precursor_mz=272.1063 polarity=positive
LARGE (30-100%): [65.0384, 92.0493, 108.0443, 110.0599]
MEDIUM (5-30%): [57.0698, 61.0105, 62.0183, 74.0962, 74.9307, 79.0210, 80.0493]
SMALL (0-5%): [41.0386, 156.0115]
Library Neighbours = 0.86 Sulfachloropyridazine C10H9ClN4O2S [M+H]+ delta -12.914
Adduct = [M+H]+
Neutral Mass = 271.0991
Candidate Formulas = C11H17N3O3S (-0.1 ppm), C11H14F5NO (-2.0 ppm), C19H13NO (-2.5 ppm), C11H15ClFN5 (-3.6 ppm); 13 CHNOPSFCl formulas within 5 ppm
Formula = C11H17N3O3S
Fragments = 156.0115 C6H6NO2S+, 92.0493 C6H6N+, 80.0493 C5H6N+, 74.0962 C4H12N+, 57.0698 C4H9+, 41.0386 C3H5+
Diagnostic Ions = 57.0698 = butyl cation
Class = Benzene and substituted derivatives / Benzenesulfonamides
Name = Carbutamide
Smiles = CCCCNC(=O)NS(=O)(=O)c1ccc(N)cc1
Instrument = Orbitrap ID-X
Collision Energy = NCE 60
